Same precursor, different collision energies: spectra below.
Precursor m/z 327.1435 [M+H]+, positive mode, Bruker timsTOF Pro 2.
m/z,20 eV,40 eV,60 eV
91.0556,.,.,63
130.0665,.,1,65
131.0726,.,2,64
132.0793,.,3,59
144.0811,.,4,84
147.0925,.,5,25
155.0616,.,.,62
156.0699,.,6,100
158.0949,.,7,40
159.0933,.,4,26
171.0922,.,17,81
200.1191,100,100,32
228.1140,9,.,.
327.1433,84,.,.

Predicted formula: C15H17F3N4O. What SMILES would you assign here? Cc1ccc(-n2nc(NCC(=O)NCC(F)(F)F)cc2C)cc1.
